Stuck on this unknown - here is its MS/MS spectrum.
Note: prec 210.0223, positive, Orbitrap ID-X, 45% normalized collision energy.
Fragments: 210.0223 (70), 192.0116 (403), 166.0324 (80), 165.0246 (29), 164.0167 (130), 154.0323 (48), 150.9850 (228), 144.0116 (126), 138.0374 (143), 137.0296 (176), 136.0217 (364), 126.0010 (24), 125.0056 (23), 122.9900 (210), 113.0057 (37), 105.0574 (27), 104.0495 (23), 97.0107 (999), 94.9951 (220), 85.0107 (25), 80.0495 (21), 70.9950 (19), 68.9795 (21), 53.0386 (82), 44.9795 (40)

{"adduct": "[M+H]+", "precursor_ion": "C9H8NO3S+", "fragments": "192.0116 C9H6NO2S+, 164.0167 C8H6NOS+, 138.0374 C7H8NS+, 137.0296 C7H7NS+, 136.0217 C7H6NS+", "formula": "C9H7NO3S", "rdbe": "7", "smiles": "Cc1nc(-c2cc(C(=O)O)co2)cs1"}
